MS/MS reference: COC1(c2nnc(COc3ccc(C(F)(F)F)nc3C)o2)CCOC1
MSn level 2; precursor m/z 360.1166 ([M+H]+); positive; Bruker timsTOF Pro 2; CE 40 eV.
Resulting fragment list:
- 5–30 %: 85.054 125.034 [C5H5N2O2+] 127.124
- > 30 %: 235.109
Collision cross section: 199.6
